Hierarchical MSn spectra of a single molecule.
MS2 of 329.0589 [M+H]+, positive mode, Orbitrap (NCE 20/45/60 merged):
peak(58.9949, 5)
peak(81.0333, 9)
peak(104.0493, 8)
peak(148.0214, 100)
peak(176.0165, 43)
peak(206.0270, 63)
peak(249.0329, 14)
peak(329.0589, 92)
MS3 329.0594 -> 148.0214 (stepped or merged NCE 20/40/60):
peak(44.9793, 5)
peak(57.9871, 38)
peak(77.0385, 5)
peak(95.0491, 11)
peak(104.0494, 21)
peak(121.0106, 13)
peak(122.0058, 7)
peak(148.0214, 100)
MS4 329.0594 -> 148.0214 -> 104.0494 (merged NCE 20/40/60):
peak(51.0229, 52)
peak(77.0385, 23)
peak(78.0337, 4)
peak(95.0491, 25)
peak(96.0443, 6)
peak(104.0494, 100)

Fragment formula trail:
C16H13N2O4S+ -(C8H7NO4)-> C8H6NS+ -(CS)-> C7H6N+
Question: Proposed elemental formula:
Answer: C16H12N2O4S
Question: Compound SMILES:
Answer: O=C(NCc1ccoc1)c1cnc(-c2ccc3c(c2)OCO3)s1
